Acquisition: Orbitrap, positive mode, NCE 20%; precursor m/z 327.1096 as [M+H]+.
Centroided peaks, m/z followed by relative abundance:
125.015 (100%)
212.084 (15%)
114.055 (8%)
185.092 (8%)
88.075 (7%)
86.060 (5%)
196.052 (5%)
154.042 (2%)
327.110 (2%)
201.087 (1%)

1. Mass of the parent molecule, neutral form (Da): 326.1033
2. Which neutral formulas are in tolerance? C13H23FO4S2 (+0.4 ppm), C13H21ClF2N2OS (-2.4 ppm), C14H22ClF2O2P (+2.8 ppm), C15H19ClN2O4 (-3.1 ppm), C12H22O8S (-3.7 ppm); 31 CHNOPSFCl formulas within 5 ppm
3. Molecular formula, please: C15H19ClN2O4
4. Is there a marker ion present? 125.015 = chlorobenzyl
5. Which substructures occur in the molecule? carboxylic acid, urea, benzene ring, morpholine, aryl chloride
6. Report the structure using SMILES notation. O=C(O)CCN(Cc1ccc(Cl)cc1)C(=O)N1CCOCC1
